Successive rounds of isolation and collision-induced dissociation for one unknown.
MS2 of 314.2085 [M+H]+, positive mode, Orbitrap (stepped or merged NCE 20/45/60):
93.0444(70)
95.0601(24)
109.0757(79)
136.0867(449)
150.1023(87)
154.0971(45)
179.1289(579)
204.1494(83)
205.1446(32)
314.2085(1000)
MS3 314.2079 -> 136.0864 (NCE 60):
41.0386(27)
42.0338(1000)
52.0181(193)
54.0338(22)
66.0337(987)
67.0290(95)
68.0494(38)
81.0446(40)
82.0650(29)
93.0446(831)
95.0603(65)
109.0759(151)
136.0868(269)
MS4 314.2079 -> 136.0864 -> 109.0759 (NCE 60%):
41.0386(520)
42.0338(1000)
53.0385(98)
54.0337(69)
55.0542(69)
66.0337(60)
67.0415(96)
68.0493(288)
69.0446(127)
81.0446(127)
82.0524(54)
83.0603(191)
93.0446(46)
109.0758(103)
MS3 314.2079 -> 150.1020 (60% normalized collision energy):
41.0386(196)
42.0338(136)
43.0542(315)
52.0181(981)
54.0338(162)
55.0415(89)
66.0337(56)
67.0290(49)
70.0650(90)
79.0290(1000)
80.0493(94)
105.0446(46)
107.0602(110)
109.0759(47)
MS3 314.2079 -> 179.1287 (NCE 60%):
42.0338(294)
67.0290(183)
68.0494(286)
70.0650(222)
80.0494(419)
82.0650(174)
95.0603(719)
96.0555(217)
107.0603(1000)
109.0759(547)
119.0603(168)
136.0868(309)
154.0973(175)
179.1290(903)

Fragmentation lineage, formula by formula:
C16H24N7+ -(C9H14N4)-> C7H10N3+ -(CHN)-> C6H9N2+
C16H24N7+ -(C8H12N4)-> C8H12N3+
C16H24N7+ -(C7H9N3)-> C9H15N4+
Q: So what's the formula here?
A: C16H23N7
Q: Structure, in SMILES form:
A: Cc1cc(N(C)C)nc(N2CCN(c3nccnc3C)CC2)n1
